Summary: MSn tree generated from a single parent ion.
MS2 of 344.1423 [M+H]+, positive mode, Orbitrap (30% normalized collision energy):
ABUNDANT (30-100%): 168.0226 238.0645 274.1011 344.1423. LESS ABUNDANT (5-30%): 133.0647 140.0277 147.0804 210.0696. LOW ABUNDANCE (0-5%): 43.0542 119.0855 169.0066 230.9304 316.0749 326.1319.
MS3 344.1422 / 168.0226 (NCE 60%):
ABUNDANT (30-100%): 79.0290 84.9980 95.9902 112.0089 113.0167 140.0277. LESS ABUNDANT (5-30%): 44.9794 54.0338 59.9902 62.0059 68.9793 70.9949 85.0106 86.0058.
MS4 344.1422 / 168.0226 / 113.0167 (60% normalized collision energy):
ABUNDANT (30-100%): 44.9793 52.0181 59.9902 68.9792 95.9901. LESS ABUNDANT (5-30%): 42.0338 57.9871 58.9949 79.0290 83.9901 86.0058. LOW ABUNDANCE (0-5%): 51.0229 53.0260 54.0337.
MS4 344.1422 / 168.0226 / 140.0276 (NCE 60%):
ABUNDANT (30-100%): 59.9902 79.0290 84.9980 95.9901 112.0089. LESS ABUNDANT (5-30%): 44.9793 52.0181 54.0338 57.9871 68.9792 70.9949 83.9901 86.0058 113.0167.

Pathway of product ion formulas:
C18H22N3O2S+, minus C12H16O gives C6H6N3OS+, minus C2HNO gives C4H5N2S+
C18H22N3O2S+, minus C12H16O gives C6H6N3OS+, minus CO gives C5H6N3S+
Elemental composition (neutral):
C18H21N3O2S
Top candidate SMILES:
C(Sc1ccc(NC(=O)C(C)C)nn1)C(=O)c1ccc(C)cc1C
